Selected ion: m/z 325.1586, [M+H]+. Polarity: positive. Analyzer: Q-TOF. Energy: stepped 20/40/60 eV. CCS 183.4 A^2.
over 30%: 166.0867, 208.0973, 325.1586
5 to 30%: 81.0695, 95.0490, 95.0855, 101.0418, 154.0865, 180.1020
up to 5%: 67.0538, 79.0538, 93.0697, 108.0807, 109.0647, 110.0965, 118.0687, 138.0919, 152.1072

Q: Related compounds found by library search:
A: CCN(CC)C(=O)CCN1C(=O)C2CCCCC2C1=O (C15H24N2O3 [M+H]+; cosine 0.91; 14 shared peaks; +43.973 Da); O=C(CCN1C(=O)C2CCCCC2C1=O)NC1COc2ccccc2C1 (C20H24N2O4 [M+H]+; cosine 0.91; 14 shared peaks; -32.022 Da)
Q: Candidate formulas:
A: C16H21F5O (+0.2 ppm), C16H24N2O3S (+1.7 ppm), C14H26FO5P (+3.5 ppm), C9H21FN8O2S (+6.5 ppm), C17H25O4P (+7.0 ppm); 39 CHNOPSFCl formulas within 10 ppm
Q: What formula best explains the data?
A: C16H24N2O3S
Q: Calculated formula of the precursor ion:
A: C16H25N2O3S+
Q: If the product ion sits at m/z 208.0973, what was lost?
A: C5H11NS
Q: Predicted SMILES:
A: O=C(CCN1C(=O)C2CCCCC2C1=O)NC1CCSCC1
